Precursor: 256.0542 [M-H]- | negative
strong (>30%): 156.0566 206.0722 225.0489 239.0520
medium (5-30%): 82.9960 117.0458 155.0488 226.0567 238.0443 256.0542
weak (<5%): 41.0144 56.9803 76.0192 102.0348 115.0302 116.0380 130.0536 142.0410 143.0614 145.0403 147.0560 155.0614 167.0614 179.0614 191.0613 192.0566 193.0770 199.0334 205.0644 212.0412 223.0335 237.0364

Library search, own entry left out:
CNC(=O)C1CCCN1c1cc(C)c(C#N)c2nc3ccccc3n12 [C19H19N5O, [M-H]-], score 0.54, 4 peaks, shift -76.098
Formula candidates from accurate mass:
C12H13ClFNO2 (-1.6 ppm), C7H14Cl2FN5 (+1.7 ppm), C8H11F4N3S (+1.9 ppm), C13H11N3OS (-3.1 ppm); 11 CHNOPSFCl formulas within 5 ppm
Write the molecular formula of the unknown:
C13H11N3OS
Fragment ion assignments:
239.0520 C13H9N3S-, 238.0443 C13H8N3S-, 225.0489 C13H9N2S-, 156.0566 C9H6N3-, 155.0488 C9H5N3-, 130.0536 C8H6N2-, 117.0458 C7H5N2-, 82.9960 C4H3S-
Does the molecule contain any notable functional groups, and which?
benzene ring; thiophene; imidazole
Deduced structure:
ON=C(Cc1nc2ccccc2[nH]1)c1cccs1
Which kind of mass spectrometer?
Orbitrap ID-X, MSn scans merged into one pseudo-MS2
Which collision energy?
merged NCE 20/30/40/60
